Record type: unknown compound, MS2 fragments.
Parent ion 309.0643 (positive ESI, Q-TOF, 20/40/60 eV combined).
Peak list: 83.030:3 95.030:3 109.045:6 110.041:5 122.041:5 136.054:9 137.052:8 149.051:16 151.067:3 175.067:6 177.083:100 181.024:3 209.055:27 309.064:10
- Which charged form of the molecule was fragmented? [M+H]+
- Assigned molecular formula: C13H13FN4S2
- Exam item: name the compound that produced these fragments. 1-ethyl-5-fluoro-2-{[(5-methyl-1,3,4-thiadiazol-2-yl)sulfanyl]methyl}-1H-1,3-benzodiazole
- Write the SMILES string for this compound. CCn1c(CSc2nnc(C)s2)nc2cc(F)ccc21
